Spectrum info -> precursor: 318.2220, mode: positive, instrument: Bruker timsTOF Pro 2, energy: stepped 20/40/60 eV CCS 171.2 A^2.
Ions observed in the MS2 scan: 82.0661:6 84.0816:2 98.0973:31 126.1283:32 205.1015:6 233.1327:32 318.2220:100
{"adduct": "[M+H]+", "neutral_mass": "317.2137", "precursor_ion": "C15H32N3O2S+", "fragments": "233.1327 C10H21N2O2S+; 205.1015 C8H17N2O2S+; 126.1283 C8H16N+; 98.0973 C6H12N+; 82.0661 C5H8N+", "neutral_losses": "C5H11N (piperidine) to 233.1327", "formula": "C15H31N3O2S", "smiles": "CC(C)NS(=O)(=O)C1CCN(CCCN2CCCCC2)C1"}
